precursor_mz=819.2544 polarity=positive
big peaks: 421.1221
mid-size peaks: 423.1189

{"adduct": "[2M+Na]+", "formula": "C18H21ClF2N4O2", "instrument": "Bruker timsTOF Pro 2", "collision_energy": "20 eV", "ccs": "270.7"}
